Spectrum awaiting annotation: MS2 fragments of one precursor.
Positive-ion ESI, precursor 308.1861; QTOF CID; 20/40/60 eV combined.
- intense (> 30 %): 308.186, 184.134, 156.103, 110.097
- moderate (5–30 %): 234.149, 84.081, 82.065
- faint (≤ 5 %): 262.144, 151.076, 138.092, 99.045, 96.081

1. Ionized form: [M+H]+
2. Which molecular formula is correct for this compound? C17H25NO4
3. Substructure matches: ester, methoxy, tertiary amine, benzene ring, piperidine
4. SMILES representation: CCOC(=O)C1CCCN(CCOc2cccc(OC)c2)C1
